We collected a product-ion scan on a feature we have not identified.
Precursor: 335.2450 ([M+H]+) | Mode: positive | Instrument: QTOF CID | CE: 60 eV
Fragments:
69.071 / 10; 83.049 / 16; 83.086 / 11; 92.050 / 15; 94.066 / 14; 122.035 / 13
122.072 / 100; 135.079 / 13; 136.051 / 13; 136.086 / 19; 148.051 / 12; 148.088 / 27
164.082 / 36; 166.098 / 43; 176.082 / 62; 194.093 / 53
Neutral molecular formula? C18H30N4O2
Top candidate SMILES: CCCC1CCCCC1NC(=O)Cc1nnc(C2CCOCC2)[nH]1
